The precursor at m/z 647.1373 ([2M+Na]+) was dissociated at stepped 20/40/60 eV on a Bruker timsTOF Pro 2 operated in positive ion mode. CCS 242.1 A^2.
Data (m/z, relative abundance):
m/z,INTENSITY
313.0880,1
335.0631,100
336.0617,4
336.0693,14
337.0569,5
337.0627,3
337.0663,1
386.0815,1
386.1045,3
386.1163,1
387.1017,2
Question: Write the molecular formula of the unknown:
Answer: C14H14F2N2O2S
